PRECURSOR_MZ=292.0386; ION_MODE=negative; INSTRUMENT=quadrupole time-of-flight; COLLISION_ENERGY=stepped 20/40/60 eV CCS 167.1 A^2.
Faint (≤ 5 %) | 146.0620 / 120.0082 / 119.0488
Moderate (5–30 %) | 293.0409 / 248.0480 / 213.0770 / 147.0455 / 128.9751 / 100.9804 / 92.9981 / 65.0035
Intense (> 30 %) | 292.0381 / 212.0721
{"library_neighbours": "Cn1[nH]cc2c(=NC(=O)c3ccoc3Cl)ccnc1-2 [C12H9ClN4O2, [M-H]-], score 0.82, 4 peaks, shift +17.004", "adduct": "[M-H]-", "candidate_formulas": "C14H12ClNO4 (+1.3 ppm), C10H13F2N3OS2 (-3.2 ppm), C12H17ClFNS2 (-5.5 ppm), C12H9ClFN5O (-7.1 ppm), C5H11ClF3N7S (+7.3 ppm); 57 CHNOPSFCl formulas within 10 ppm", "formula": "C14H12ClNO4", "fragments": "248.0480 C13H11ClNO2-; 212.0721 C13H10NO2-; 147.0455 C9H7O2-; 128.9751 C5H2ClO2-; 120.0082 C6H2NO2-; 100.9804 C4H2ClO-; 92.9981 C5HO2-; 65.0035 C4HO-", "smiles": "O=C(NC(Cc1ccccc1)C(=O)O)c1ccc(Cl)o1"}
